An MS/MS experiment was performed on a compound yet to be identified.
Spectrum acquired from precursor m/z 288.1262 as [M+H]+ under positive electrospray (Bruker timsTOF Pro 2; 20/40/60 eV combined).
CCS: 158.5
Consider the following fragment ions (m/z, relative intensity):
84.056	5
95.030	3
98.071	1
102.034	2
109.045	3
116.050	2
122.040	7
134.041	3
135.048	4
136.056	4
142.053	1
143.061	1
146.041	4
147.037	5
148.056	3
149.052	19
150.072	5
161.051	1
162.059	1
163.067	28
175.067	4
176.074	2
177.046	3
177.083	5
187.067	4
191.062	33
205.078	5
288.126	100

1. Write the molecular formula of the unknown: C14H14FN5O
2. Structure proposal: C1CN(c2cccc(F)c2C#N)CC(c2nncn2C)O1
